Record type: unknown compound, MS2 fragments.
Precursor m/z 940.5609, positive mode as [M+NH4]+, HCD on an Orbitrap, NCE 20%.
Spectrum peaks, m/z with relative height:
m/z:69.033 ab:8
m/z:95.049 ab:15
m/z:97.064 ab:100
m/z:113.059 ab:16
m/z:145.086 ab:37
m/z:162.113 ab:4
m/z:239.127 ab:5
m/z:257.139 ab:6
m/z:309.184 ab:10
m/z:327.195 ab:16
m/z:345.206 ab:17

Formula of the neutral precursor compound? C49H78O16
Which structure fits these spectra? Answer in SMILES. COC1CC(OC2C(C)OC(OC3C(C)OC(OC4CCC5(C)C(=CCC6(O)C5CC(OC(=O)C=C(C)C(C)C)C5(C)C(O)(C(C)=O)CCC65O)C4)CC3OC)CC2OC)OC(C)C1O
Molecule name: Qingyangshengenin B
